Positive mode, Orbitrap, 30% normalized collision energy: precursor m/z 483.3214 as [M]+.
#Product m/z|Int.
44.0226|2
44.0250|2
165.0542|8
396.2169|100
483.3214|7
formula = C29H43N2O4+
fragments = 396.2169 C24H30NO4+
name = Otilonium
smiles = CCCCCCCCOc1ccccc1C(=O)Nc1ccc(C(=O)OCC[N+](C)(CC)CC)cc1
